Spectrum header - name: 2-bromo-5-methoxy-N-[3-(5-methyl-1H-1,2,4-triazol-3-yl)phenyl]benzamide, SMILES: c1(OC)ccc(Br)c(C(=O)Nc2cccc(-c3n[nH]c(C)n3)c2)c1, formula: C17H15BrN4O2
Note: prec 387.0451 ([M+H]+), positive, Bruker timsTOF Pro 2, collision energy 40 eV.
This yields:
m=135.045 h=6 "C8H7O2+"
m=154.950 h=4 "C6H4Br+"
m=158.072 h=3 "C9H8N3+"
m=169.937 h=3
m=173.083 h=2 "C9H9N4+"
m=184.960 h=17 "C7H6BrO+"
m=198.939 h=13 "C7H4BrO2+"
m=201.078 h=5 "C10H9N4O+"
m=212.955 h=100 "C8H6BrO2+"
m=293.104 h=3 "C16H13N4O2+"
m=369.035 h=2 "C17H14BrN4O+"
m=387.047 h=15 "C17H16BrN4O2+"
Ion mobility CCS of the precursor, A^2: 189.8
